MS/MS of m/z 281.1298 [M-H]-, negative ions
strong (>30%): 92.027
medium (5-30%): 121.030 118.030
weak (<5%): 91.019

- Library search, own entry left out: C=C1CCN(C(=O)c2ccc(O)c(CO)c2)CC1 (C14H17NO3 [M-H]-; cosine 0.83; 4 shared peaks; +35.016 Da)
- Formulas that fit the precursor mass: C17H18N2O2 (+0.9 ppm), C12H18F4N2O (+5.5 ppm), C16H23ClO2 (-5.6 ppm), C11H20F2N2O4 (-7.2 ppm), C13H24ClFO3 (-9.7 ppm); 24 CHNOPSFCl formulas within 10 ppm
- Give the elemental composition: C17H18N2O2
- Give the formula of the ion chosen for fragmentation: C17H17N2O2-
- Which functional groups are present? amide; phenol; aniline nitrogen; benzene ring; piperazine
- Translate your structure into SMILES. O=C(c1ccc(O)cc1)N1CCN(c2ccccc2)CC1
- Molecule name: 4-(4-phenylpiperazine-1-carbonyl)phenol
- Instrument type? Bruker timsTOF Pro 2
- Collision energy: 60 eV
- CCS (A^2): 175.4
